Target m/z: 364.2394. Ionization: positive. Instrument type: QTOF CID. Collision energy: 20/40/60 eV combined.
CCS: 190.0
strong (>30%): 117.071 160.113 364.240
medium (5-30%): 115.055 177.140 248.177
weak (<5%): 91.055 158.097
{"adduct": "[M+H]+", "formula": "C23H29N3O", "groups": "amide; tertiary amine; aniline nitrogen; benzene ring; pyrrolidine", "smiles": "c1ccccc1N1CCC(CNC(=O)CN(C)C2Cc3ccccc3C2)C1"}
